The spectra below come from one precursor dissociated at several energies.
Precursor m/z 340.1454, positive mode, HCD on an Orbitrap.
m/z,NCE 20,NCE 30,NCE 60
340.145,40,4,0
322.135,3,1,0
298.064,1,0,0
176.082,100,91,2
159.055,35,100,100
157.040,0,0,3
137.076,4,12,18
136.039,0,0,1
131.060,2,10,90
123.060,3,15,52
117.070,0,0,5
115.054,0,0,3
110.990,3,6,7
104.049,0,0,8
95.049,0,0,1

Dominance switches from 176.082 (C9H10N3O+) to 159.055 (C9H7N2O+) across the collision energy range.
Which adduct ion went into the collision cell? [M+H]+
Assign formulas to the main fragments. 176.082 C9H10N3O+, 159.055 C9H7N2O+, 137.076 C9H10F+, 131.060 C8H7N2+, 123.060 C8H8F+
Determine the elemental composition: C19H18FN3O2
Proposed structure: Cc1cc(CCC(=O)NCc2nccnc2-c2ccoc2)ccc1F
